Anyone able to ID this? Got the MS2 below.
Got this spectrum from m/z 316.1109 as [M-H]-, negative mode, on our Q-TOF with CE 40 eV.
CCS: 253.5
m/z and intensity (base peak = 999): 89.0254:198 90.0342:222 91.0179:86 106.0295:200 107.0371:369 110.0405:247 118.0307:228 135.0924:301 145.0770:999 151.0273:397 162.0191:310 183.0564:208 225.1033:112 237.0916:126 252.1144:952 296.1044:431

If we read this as [M-H]-, the neutral should be 316.1109 + 1.0073 = 317.1182 Da.
My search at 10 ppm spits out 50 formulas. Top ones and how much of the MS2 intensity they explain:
C13H17F2N3O4 -1.7 ppm, 96%
C16H16FN3O3 +1.9 ppm, 100%
C9H13F2N9O2 +6.8 ppm, 96%
C16H16FN3O3 explains the most fragment signal, so it is taken as the formula (+1.9 ppm, 10 rings plus double bonds).
Fragment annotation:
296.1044 C16H14N3O3-, loss of hydrogen fluoride (FH)
252.1144 C15H14N3O-, loss of CHFO2
162.0191 C8H4NO3-, loss of C8H11FN2
145.0770 C9H9N2-, loss of C7H6FNO3
107.0371 C6H5NO-, loss of C10H10FN2O2
Substructures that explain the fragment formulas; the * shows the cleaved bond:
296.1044 *c1ccc(C(=O)O)cc1NC(=O)c1cnc(C)nc1C(C)C
252.1144 *c1ccc(*)c(NC(=O)c2cnc(C)nc2C(C)C)c1
162.0191 *C(=O)Nc1cc(C(=O)O)ccc1*
We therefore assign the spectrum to Cc1ncc(C(=O)Nc2cc(C(=O)O)ccc2F)c(C(C)C)n1, a compound of formula C16H16FN3O3.
